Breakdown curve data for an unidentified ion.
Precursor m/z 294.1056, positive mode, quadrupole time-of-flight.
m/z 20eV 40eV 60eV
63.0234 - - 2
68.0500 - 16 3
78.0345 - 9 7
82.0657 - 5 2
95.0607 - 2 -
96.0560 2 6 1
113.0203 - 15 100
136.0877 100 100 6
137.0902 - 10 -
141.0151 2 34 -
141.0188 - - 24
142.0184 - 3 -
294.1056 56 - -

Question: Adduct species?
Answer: [M+H]+
Question: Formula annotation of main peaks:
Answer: 141.0151 C7H3F2O+, 113.0203 C6H3F2+
Question: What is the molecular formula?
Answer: C14H13F2N3O2
Question: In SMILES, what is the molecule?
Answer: Cc1nnc(COC(=O)c2cc(F)cc(F)c2)n1C1CC1
Question: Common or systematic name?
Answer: (4-cyclopropyl-5-methyl-4H-1,2,4-triazol-3-yl)methyl 3,5-difluorobenzoate
